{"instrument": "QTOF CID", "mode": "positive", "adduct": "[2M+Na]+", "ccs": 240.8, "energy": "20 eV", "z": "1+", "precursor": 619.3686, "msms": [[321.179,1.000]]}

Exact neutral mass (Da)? 298.1893. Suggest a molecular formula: C15H26N2O4. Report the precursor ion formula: C30H52N4NaO8+.
